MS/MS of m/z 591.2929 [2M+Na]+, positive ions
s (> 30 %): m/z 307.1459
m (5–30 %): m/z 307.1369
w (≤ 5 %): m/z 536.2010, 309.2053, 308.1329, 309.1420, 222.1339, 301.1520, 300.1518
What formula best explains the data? C17H20N2O2. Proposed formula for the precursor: C34H40N4NaO4+. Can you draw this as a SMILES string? Cc1cc(C(=O)NC2c3ccccc3CCCC2C)on1. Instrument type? Bruker timsTOF Pro 2. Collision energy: 40 eV. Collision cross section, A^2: 245.4.
